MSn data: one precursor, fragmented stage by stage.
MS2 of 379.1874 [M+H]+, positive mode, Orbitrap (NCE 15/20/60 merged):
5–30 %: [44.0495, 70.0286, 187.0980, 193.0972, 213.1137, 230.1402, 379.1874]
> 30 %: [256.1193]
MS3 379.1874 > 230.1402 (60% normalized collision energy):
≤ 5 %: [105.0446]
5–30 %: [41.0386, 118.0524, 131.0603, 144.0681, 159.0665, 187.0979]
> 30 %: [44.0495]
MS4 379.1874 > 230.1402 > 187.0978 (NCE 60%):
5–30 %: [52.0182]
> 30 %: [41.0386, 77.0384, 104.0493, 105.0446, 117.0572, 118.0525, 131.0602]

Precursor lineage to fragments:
C20H23N6O2+ -(C8H7NO2)-> C12H16N5+ -(C2H5N)-> C10H11N4+
Formula: C20H22N6O2
Smiles: COc1ccccc1NC(=O)NCCn1nc(-c2cnccn2)cc1C1CC1
